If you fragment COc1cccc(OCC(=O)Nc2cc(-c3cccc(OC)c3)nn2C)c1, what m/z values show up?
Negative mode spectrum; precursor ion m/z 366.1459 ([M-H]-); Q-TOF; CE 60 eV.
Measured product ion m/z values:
   mass/charge       height %          label
--------------------------------------------
        80.027              7
       108.021            100
       123.045             25        C7H7O2-
       186.067              4      C10H8N3O-
       276.077              3
       277.086              2
       292.109              5    C17H14N3O2-
CCS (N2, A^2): 196.4
